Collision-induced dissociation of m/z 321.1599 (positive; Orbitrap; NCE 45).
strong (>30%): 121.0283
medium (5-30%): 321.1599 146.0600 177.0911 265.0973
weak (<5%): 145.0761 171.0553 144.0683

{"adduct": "[M+H]+", "neutral_mass": "320.1525", "formula": "C20H20N2O2", "fragments": "265.0973 C16H13N2O2+; 177.0911 C11H13O2+; 146.0600 C9H8NO+; 145.0761 C9H9N2+; 121.0283 C7H5O2+", "smiles": "CC(C)COc1ccc(C(=O)Nc2cccc3ncccc23)cc1", "name": "4-isobutoxy-N-(5-quinolinyl)benzamide"}
